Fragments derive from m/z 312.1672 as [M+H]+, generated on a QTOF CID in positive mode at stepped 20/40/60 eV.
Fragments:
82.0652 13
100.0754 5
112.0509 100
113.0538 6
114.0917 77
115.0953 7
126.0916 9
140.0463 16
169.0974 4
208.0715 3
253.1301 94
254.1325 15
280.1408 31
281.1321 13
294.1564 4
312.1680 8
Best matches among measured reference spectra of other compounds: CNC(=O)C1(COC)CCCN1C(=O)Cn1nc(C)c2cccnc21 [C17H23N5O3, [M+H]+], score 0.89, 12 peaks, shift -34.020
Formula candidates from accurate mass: C13H21N5O4 (+1.8 ppm), C8H22ClN9O2 (+4.6 ppm), C11H20F3N5O2 (+9.7 ppm); 23 CHNOPSFCl formulas within 10 ppm
So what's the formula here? C13H21N5O4
Q: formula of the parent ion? C13H22N5O4+
Exercise: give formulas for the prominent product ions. 280.1408 C12H18N5O3+; 253.1301 C11H17N4O3+; 140.0463 C5H6N3O2+; 126.0916 C7H12NO+; 114.0917 C6H12NO+; 112.0509 C4H6N3O+; 100.0754 C5H10NO+; 82.0652 C5H8N+
What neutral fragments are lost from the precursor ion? CH4O (methanol) to 280.1408
RDB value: 6
What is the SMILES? CNC(=O)C1(COC)CCCN1C(=O)Cn1ncn(C)c1=O
